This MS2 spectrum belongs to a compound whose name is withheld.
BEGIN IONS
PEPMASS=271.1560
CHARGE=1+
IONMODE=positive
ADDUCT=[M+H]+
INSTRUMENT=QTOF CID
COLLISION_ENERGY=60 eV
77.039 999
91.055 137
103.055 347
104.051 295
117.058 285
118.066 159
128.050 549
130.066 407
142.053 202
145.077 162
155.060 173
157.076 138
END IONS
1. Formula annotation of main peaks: 157.076 C10H9N2+; 155.060 C10H7N2+; 145.077 C9H9N2+; 142.053 C9H6N2+; 128.050 C9H6N+; 77.039 C6H5+
2. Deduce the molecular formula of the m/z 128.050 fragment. C9H6N+
3. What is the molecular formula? C15H18N4O
4. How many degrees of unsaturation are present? 9
5. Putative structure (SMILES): CN(Cc1cnn(-c2ccccc2)c1)C(=O)NC1CC1
